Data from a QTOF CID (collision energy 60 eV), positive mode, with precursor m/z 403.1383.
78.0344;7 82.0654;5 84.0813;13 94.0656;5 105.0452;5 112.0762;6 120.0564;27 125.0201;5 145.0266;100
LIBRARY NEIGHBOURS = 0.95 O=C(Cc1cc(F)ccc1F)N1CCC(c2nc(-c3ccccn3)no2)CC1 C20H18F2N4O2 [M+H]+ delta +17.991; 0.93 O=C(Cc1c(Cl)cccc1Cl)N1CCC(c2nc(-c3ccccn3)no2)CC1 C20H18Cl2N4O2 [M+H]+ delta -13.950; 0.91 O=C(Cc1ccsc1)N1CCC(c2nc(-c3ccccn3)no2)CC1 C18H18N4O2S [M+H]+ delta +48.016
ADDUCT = [M+H]+
FORMULA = C20H17F3N4O2
PRECURSOR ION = C20H18F3N4O2+
FRAGMENTS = 145.0266 C7H4F3+, 125.0201 C7H3F2+, 112.0762 C6H10NO+, 84.0813 C5H10N+, 78.0344 C5H4N+
DIAGNOSTIC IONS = 84.0813 = tetrahydropyridinium (piperidine type)
GROUPS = amide, benzene ring, pyridine, piperidine, aryl fluoride
SMILES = O=C(Cc1cc(F)c(F)cc1F)N1CCC(c2nc(-c3ccccn3)no2)CC1
NAME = 1-{4-[3-(pyridin-2-yl)-1,2,4-oxadiazol-5-yl]piperidin-1-yl}-2-(2,4,5-trifluorophenyl)ethan-1-one
